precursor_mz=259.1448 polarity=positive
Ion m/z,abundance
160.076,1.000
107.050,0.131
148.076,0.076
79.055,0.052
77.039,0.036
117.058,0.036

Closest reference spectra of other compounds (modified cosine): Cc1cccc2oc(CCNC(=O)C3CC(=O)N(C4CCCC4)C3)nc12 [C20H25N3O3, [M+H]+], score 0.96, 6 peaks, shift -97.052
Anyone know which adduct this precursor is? [M+H]+
Neutral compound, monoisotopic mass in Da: 258.1368
Formula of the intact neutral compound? C15H18N2O2
Peaks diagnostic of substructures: 77.039 = phenyl
Report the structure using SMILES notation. C=CCCC(=O)NCCc1nc2c(C)cccc2o1
Instrument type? Bruker timsTOF Pro 2
Energy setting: 40 eV
Collision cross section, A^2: 158.5
